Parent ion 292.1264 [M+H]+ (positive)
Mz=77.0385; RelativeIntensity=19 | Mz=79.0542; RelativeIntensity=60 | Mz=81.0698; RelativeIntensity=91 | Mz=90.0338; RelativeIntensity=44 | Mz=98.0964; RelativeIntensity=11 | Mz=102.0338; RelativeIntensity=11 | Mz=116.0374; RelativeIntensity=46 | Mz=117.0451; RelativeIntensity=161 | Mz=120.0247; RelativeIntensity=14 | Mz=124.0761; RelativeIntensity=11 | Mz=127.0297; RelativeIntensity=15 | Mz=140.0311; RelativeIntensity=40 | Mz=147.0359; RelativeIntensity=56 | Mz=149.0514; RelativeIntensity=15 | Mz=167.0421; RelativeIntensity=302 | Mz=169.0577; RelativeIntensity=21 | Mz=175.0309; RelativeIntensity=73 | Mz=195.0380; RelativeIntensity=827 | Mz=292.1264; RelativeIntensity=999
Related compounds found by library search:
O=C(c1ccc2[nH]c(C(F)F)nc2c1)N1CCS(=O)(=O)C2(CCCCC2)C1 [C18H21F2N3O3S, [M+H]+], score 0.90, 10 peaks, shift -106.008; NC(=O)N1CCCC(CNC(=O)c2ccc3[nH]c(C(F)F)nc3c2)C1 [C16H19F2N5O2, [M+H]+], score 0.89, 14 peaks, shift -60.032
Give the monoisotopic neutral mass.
291.1183
Chemical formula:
C15H15F2N3O
Give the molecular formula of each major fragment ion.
195.0380 C9H5F2N2O+, 167.0421 C8H5F2N2+, 117.0451 C7H5N2+
Canonical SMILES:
FC(F)c1nc2cc(C(=O)N3CC4CCC4C3)ccc2[nH]1
MS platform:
Bruker timsTOF Pro 2
CE:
stepped 20/40/60 eV
Collision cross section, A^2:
167.0
